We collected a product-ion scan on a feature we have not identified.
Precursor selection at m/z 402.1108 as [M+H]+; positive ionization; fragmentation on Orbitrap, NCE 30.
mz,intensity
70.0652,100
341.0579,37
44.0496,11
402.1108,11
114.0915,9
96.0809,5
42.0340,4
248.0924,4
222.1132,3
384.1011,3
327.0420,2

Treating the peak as [M+H]+ leaves a neutral of 402.1108 - 1.0073 = 401.1035 Da.
89 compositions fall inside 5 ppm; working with C21H20ClNO5 (+1.3 ppm; RDBE 12).
Observed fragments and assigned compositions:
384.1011 C21H19ClNO4+, loss of water (H2O)
341.0579 C19H14ClO4+, loss of C2H7NO
248.0924 C13H14NO4+, loss of C8H7ClO
114.0915 C6H12NO+, loss of C15H9ClO4
96.0809 C6H10N+, loss of C15H11ClO5
70.0652 C4H8N+, loss of C17H13ClO5
44.0496 C2H6N+, loss of C19H15ClO5
42.0340 C2H4N+, loss of C19H17ClO5
Identification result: Flavopiridol (C21H20ClNO5) with SMILES CN1CCC(c2c(O)cc(O)c3c(=O)cc(-c4ccccc4Cl)oc23)C(O)C1.
Which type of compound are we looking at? Flavonoids / Flavones
